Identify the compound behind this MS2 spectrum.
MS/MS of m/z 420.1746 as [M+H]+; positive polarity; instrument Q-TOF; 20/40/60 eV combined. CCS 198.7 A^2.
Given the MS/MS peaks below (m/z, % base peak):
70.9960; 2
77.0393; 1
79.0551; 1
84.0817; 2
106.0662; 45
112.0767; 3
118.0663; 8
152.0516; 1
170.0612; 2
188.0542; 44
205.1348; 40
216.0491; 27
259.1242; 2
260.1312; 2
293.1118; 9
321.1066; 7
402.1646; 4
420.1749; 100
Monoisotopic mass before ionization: 419.1667. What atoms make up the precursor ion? C24H26N3O2S+. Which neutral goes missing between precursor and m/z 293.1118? C6H9NO2. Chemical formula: C24H25N3O2S. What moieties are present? amide, lactam, benzene ring, thiazole. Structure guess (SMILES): Cc1cccc(-c2nc(CC(=O)Nc3cccc(CN4CCCCC4=O)c3)cs2)c1.
